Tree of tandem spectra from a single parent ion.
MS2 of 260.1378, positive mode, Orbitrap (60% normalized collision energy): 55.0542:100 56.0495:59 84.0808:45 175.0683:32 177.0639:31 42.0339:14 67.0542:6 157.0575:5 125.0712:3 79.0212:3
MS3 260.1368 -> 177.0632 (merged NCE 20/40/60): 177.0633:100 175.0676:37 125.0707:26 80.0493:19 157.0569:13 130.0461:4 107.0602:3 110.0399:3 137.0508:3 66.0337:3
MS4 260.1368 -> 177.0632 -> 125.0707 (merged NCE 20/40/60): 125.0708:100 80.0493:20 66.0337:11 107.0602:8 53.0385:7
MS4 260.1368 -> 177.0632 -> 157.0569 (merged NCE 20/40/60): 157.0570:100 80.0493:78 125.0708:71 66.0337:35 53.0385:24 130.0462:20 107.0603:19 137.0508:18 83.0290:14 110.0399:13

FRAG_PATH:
C12H17F3N3+ -(C5H9N)-> C7H8F3N2+ -(FH)-> C7H7F2N2+
- What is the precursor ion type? [M+H]+
- Empirical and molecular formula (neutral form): C12H16F3N3
- In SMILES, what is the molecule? CN(c1ccnc(C(F)(F)F)c1)C1CCNCC1
